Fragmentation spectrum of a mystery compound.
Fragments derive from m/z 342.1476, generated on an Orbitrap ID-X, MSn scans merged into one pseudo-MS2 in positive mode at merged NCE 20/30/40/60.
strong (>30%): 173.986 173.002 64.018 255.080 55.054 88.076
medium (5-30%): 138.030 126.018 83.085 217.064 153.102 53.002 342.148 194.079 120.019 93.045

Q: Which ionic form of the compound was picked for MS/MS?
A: [M+H]+
Q: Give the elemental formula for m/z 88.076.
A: C4H10NO+
Q: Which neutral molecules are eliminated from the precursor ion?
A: C4H9NO (morpholine) to 255.080
Q: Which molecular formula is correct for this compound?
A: C15H23N3O4S
Q: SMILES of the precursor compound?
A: O=C(NC1CCCCC1)c1cc(S(=O)(=O)N2CCOCC2)c[nH]1
